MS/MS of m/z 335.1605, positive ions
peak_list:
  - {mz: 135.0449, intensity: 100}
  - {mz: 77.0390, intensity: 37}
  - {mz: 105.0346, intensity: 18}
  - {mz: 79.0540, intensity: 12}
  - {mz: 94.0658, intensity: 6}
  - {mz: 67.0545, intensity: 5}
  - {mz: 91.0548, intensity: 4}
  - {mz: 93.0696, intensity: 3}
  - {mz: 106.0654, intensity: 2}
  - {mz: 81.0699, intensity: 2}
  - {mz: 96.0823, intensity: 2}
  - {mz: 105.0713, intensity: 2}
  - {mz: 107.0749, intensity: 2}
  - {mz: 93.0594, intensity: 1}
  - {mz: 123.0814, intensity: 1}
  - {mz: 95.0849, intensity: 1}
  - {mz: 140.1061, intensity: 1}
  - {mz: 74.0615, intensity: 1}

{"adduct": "[M+H]+", "candidate_formulas": "C17H22N2O5 (+1.1 ppm), C10H25ClF2N6S (+4.3 ppm), C17H25ClF2O2 (+6.3 ppm); 50 CHNOPSFCl formulas within 10 ppm", "formula": "C17H22N2O5", "diagnostic_ions": "135.0449 = methylenedioxybenzyl or methoxybenzoyl, 91.0548 = benzyl/tropylium, 77.0390 = phenyl", "smiles": "O=C(NCc1ccc2c(c1)OCO2)NC1CCOC2(CCOC2)C1", "instrument": "Bruker timsTOF Pro 2", "collision_energy": "60 eV", "ccs": "176.9"}
